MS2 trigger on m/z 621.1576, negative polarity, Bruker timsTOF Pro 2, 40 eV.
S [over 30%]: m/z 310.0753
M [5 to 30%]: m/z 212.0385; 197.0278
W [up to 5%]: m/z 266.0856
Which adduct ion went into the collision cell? [2M-H]-
Chemical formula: C14H17NO5S
Propose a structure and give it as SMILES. CC1Cc2cc(S(=O)(=O)NC3CC(C(=O)O)C3)ccc2O1
